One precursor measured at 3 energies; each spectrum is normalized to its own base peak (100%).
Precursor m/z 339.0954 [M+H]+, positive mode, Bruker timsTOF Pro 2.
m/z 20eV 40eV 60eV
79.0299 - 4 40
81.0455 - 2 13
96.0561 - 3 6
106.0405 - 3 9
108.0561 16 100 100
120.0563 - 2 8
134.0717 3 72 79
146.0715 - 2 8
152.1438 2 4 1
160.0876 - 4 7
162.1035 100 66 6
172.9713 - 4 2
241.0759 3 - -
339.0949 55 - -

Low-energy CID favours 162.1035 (C9H12N3+), whereas high-energy CID favours 108.0561 (C5H6N3+).
{"formula": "C14H18N4O2S2", "smiles": "Cc1ccc(S(=O)(=O)NC2CCN(c3ncccn3)CC2)s1"}
